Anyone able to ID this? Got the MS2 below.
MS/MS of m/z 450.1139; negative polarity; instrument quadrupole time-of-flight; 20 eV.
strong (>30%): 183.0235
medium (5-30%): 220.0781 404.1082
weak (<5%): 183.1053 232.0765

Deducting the [M+HCOO]- adduct from the precursor gives 450.1139 - 44.9982 = 405.1157 Da.
Accurate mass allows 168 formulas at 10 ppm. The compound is C19H20FN3O4S (-0.4 ppm, 11 rings plus double bonds).
Fragment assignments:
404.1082 C19H19FN3O4S-, loss of formic acid from the adduct (CH2O2)
220.0781 C12H11FNO2-, loss of C8H10N2O4S
183.0235 C7H7N2O2S-, loss of C13H14FNO4
Identified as NS(=O)(=O)c1cccc(N2CC(C(=O)NCCc3ccc(F)cc3)CC2=O)c1 (molecular formula C19H20FN3O4S).
